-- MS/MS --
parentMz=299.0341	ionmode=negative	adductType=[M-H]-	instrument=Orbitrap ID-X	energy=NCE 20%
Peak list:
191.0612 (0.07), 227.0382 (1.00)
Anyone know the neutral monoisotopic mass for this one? 300.0414. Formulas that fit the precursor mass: C14H9ClN4O2 (-0.1 ppm), C14H8F4O3 (+1.4 ppm), C11H18ClFO2S2 (-2.3 ppm), C6H12F4N2O5S (+3.6 ppm), C11H10ClFN4O3 (-3.9 ppm); 35 CHNOPSFCl formulas within 5 ppm. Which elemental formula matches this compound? C14H9ClN4O2. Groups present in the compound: carboxylic acid, benzene ring, pyridine, aryl chloride. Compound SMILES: O=C(O)c1nnn(-c2ccc(Cl)cc2)c1-c1ccncc1. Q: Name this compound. 1-(4-chlorophenyl)-5-(pyridin-4-yl)-1H-1,2,3-triazole-4-carboxylic acid.
